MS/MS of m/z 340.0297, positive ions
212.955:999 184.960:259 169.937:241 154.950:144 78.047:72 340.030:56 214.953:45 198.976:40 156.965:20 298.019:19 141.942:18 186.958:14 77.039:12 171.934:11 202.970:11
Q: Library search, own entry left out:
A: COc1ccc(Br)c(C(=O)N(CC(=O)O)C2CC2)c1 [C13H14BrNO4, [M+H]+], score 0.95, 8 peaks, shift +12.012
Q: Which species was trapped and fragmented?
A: [M+H]+
Q: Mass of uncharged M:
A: 339.0219
Q: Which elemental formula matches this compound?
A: C13H14BrN3O3
Q: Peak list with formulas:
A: 212.955 C8H6BrO2+; 184.960 C7H6BrO+; 154.950 C6H4Br+; 78.047 C6H6+
Q: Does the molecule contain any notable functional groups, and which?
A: amide, methoxy, benzene ring, aryl bromide
Q: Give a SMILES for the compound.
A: COc1cc(Br)cc(C(=O)N(C)Cc2noc(C)n2)c1
Q: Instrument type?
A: Bruker timsTOF Pro 2
Q: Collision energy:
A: stepped 20/40/60 eV
Q: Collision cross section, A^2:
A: 169.9
